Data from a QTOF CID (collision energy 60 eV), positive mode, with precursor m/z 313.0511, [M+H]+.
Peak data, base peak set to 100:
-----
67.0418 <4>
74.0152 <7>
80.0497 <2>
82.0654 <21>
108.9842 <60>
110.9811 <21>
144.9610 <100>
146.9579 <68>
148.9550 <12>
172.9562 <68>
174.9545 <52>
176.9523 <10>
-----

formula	C14H14Cl2N2O2
smiles	Cc1noc(C)c1CCNC(=O)c1c(Cl)cccc1Cl
